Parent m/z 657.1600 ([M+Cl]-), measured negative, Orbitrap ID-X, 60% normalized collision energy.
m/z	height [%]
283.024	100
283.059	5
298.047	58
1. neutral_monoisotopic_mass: 622.1898
2. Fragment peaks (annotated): 298.047 C16H10O6-
3. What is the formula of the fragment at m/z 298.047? C16H10O6-
4. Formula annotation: C29H34O15
5. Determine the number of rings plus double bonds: 13
6. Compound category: Flavonoids / Flavonoid glycosides
7. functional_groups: phenol; alcohol; methoxy; glycoside; benzene ring
8. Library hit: Pectolinarin
9. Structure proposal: C1(C)OC(OCC2OC(Oc3cc4oc(-c5ccc(OC)cc5)cc(=O)c4c(O)c3OC)C(O)C(O)C2O)C(O)C(O)C1O
10. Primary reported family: Asteraceae
